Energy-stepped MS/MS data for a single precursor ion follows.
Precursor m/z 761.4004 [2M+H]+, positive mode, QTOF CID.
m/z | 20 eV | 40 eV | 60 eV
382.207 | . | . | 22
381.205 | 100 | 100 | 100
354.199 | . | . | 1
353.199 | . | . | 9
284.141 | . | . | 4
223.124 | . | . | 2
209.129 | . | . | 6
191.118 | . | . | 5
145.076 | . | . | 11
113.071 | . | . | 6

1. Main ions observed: 381.205 C20H25N6O2+; 145.076 C9H9N2+
2. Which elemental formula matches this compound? C20H24N6O2
3. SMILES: Cn1nncc1CC(=O)NC1CC(Cn2ccnc2-c2ccccc2)CC1O
